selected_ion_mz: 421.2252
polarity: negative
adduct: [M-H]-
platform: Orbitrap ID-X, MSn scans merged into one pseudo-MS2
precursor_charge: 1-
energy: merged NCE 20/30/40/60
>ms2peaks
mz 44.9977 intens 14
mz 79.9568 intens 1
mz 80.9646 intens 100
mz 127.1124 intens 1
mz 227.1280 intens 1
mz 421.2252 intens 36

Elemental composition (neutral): C20H38O7S. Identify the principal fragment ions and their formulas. 80.9646 HO3S-; 44.9977 CHO2-. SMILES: CCCCC(CC)COC(=O)CC(C(=O)OCC(CC)CCCC)S(=O)(=O)O. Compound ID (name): Docusate.
